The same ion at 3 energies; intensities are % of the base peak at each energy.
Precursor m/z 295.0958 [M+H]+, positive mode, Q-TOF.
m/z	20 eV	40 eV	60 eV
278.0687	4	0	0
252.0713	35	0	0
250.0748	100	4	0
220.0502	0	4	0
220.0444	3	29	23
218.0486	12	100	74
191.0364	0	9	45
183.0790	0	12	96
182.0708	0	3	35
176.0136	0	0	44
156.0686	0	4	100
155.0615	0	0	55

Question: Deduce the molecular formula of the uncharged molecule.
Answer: C13H15ClN4O2
Question: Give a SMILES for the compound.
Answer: O(C)C1CC(C(N)=O)N(c2ncc(Cl)c(C)c2C#N)C1
